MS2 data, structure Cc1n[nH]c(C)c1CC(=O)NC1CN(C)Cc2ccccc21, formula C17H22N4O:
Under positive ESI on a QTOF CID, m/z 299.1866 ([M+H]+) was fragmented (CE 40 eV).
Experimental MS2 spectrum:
large: [144.0814 [C10H10N+] 146.0970 [C10H12N+]]
medium: [105.0704 [C8H9+] 109.0766 [C6H9N2+] 131.0733 [C9H9N+]]
small: [103.0547 [C8H7+] 130.0656 [C9H8N+]]
Collision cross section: 172.2
